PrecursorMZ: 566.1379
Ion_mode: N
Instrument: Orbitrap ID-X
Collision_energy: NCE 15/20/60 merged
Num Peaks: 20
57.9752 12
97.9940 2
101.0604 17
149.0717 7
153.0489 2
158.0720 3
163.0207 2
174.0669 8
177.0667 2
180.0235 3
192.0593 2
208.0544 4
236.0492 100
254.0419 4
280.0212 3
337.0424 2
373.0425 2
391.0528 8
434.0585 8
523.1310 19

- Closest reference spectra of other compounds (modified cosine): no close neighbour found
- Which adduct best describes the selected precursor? [M-H]-
- Exact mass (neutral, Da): 567.1458
- Formula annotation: C23H29N5O8S2
- What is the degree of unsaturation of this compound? 12
- Write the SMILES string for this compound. O=C(NC1C(=O)N2C(C(=O)OCOC(=O)C(C)(C)C)=C(COC(N)=O)CSC12)C(=CCC)c1csc(N)n1
- Molecule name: Cefcapene pivoxil
